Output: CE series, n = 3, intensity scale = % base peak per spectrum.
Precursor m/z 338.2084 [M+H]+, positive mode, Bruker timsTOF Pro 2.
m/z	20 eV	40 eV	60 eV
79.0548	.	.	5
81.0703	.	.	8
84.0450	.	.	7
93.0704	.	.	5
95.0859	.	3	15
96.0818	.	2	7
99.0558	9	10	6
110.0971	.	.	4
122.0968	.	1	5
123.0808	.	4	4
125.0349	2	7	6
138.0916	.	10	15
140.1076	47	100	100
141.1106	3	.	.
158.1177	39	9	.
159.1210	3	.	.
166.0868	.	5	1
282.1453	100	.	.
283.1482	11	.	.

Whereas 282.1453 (C13H20N3O4+) is the most intense fragment under gentle conditions, 140.1076 (C8H14NO+) prevails under harsh ones.
{"fragments": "282.1453 C13H20N3O4+, 158.1177 C8H16NO2+, 140.1076 C8H14NO+, 138.0916 C8H12NO+, 95.0859 C7H11+", "formula": "C17H27N3O4", "smiles": "O(C(=O)CCC1CCCCN1C(=O)Nc1cc(C)on1)C(C)(C)C"}
